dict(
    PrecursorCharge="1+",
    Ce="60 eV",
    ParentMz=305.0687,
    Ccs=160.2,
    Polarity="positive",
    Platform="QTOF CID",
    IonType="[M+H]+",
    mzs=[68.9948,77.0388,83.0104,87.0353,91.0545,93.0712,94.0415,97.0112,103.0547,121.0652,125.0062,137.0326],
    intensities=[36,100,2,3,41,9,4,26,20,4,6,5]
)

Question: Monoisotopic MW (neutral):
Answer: 304.0606
Question: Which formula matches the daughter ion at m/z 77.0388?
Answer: C6H5+
Question: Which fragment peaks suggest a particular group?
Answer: 77.0388 = phenyl
Question: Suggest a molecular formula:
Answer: C11H11F3N4OS
Question: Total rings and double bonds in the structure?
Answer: 7
Question: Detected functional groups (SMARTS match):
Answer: thioether, benzene ring, trifluoromethyl
Question: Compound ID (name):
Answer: 5-[(2-phenoxyethyl)sulfanyl]-1-(2,2,2-trifluoroethyl)-1H-1,2,3,4-tetrazole
Question: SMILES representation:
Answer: c1cccc(OCCSc2nnnn2CC(F)(F)F)c1
